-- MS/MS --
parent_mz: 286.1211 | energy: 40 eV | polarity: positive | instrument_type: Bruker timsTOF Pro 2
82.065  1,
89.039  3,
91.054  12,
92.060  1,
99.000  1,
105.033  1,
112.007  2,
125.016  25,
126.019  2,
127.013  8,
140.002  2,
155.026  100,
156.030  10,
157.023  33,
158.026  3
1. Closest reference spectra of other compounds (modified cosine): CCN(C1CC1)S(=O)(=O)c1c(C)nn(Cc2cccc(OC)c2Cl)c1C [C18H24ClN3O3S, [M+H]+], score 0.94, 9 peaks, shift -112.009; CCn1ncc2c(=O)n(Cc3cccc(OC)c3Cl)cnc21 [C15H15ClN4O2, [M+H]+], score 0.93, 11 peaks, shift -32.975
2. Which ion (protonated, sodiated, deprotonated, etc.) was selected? [M+H]+
3. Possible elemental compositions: C13H12FN7 (0.0 ppm), C14H20ClNO3 (+2.3 ppm), C12H16F5NO (-4.8 ppm), C8H21ClN5O2P (+5.9 ppm), C7H17ClFN7O2 (+7.7 ppm); 29 CHNOPSFCl formulas within 10 ppm
4. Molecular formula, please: C14H20ClNO3
5. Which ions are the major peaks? 155.026 C8H8ClO+, 125.016 C7H6Cl+, 91.054 C7H7+
6. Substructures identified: alcohol; methoxy; tertiary amine; benzene ring; pyrrolidine; aryl chloride
7. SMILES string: COc1ccc(Cl)c(CN2CC(OC)CC2CO)c1
